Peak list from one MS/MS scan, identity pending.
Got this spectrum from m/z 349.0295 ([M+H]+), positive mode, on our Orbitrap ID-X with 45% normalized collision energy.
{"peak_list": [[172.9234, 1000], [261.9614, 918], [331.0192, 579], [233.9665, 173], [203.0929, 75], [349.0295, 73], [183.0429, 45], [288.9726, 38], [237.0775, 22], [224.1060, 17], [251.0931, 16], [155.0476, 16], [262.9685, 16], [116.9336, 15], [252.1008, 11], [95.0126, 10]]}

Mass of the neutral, [M+H]+ basis: 349.0295 - 1.0073 = 348.0222 Da
The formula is C14H13BrN4O2 (+0.1 ppm, RDBE 10).
Fragment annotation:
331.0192 C14H12BrN4O+, loss of water (H2O)
288.9726 C11H6BrN4O+, loss of C3H8O
203.0929 C10H11N4O+, loss of C4H3BrO
172.9234 C5H2BrO2+, loss of C9H12N4
Substructure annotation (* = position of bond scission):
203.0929 *C(=O)Nc1cccn2nc(C(C)C)nc12
172.9234 *C(=O)c1ccc(Br)o1
Output: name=5-BROMO-N-[2-(PROPAN-2-YL)-[1,2,4]TRIAZOLO[1,5-A]PYRIDIN-8-YL]FURAN-2-CARBOXAMIDE; formula=C14H13BrN4O2; smiles=Brc1ccc(C(=O)Nc2cccn3nc(C(C)C)nc23)o1
Similar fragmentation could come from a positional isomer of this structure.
